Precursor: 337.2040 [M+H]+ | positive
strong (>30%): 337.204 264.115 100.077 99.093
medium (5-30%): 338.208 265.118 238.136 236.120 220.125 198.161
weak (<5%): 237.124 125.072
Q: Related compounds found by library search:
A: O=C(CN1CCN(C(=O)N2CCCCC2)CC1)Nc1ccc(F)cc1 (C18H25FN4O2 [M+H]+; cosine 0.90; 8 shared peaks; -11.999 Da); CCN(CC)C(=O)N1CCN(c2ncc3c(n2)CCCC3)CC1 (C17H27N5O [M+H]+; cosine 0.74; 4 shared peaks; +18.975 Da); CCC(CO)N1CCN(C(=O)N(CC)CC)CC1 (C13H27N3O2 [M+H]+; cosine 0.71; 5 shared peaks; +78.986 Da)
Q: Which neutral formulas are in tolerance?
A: C17H25FN4O2 (+1.7 ppm), C15H30FN2O3P (-3.2 ppm), C18H34Cl2O (-5.8 ppm); 27 CHNOPSFCl formulas within 10 ppm
Q: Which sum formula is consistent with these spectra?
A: C17H25FN4O2
Q: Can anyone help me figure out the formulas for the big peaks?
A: 264.115 C13H15FN3O2+, 238.136 C12H17FN3O+, 236.120 C12H15FN3O+, 100.077 C5H10NO+, 99.093 C5H11N2+
Q: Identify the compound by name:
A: 4-{[(4-fluorophenyl)carbamoyl]methyl}-N-methyl-N-(propan-2-yl)piperazine-1-carboxamide
Q: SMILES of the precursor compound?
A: CC(C)N(C)C(=O)N1CCN(CC(=O)Nc2ccc(F)cc2)CC1
Q: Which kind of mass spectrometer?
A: Bruker timsTOF Pro 2
Q: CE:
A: 20 eV
Q: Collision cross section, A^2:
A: 187.9
